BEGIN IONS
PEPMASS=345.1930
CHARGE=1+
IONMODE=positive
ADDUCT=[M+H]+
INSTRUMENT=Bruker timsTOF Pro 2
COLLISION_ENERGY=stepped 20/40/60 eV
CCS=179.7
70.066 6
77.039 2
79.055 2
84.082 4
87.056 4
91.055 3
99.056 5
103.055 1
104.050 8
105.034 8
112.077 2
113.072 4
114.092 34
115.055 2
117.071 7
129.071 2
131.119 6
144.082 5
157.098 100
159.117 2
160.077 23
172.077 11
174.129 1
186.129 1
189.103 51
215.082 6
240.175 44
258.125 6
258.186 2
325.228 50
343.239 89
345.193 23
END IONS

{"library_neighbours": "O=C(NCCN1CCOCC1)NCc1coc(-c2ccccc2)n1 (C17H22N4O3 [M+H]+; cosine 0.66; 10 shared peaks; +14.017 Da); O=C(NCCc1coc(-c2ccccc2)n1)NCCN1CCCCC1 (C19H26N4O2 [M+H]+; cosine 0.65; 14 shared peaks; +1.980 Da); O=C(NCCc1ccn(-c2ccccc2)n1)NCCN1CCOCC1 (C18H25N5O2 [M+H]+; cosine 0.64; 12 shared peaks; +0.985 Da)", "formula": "C18H24N4O3", "fragments": "189.103 C11H13N2O+, 157.098 C7H13N2O2+, 114.092 C6H12NO+", "smiles": "O=C(NCCc1coc(-c2ccccc2)n1)NCCN1CCOCC1", "name": "1-[2-(morpholin-4-yl)ethyl]-3-[2-(2-phenyl-1,3-oxazol-4-yl)ethyl]urea"}
